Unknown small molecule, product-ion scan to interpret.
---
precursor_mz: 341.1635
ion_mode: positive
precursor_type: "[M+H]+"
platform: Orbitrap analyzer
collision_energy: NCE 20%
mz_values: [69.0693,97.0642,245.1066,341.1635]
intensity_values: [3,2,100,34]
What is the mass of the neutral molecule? 340.1569. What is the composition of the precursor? C15H25N4O3S+. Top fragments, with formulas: 245.1066 C9H17N4O2S+; 69.0693 C5H9+. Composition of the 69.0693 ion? C5H9+. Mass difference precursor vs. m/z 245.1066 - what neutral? C6H8O. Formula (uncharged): C15H24N4O3S. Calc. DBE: 6. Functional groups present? amide, sulfonamide, imidazole. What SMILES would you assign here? C1CN(S(=O)(=O)c2cn(C)cn2)CCCN1C(=O)C1CCCC1.
